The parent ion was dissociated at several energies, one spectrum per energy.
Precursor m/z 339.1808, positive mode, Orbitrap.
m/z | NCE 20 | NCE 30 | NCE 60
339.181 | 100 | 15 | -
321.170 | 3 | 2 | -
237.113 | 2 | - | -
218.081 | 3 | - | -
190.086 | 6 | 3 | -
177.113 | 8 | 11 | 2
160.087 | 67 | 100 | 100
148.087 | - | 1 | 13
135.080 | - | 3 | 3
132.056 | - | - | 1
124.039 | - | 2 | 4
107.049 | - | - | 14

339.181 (C19H23N4O2+) is most intense at low collision energy but is overtaken by 160.087 (C9H10N3+) at high collision energy.
Precursor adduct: [M+H]+
Which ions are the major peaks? 177.113 C9H13N4+; 160.087 C9H10N3+; 148.087 C8H10N3+; 107.049 C7H7O+
Which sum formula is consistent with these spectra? C19H22N4O2
Output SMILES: CCOc1ccc(CC(=O)NCCc2nc3cccnc3n2C)cc1
Compound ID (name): 2-(4-ETHOXYPHENYL)-N-(2-{3-METHYL-3H-IMIDAZO[4,5-B]PYRIDIN-2-YL}ETHYL)ACETAMIDE
